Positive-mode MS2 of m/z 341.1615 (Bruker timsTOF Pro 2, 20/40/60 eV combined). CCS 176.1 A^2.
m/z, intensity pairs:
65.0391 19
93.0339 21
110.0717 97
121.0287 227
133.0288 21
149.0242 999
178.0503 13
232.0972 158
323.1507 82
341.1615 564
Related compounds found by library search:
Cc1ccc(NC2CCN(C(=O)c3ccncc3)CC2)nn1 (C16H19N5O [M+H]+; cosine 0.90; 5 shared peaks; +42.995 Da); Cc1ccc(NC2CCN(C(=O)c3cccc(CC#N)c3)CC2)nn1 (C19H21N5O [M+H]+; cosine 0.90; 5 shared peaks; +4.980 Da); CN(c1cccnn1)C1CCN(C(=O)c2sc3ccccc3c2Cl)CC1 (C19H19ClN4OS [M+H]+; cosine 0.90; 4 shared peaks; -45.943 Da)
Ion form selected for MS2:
[M+H]+
Formulas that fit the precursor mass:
C18H20N4O3 (+2.0 ppm), C13H20F4N4O2 (+5.8 ppm), C18H20F4N2 (-6.0 ppm); 50 CHNOPSFCl formulas within 10 ppm
Best-fit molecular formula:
C18H20N4O3
Which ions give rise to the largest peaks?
232.0972 C13H14NO3+, 149.0242 C8H5O3+, 121.0287 C7H5O2+
Rings/DBs:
11
Connectivity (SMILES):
CN(c1cccnn1)C1CCN(C(=O)c2cccc(C(=O)O)c2)CC1
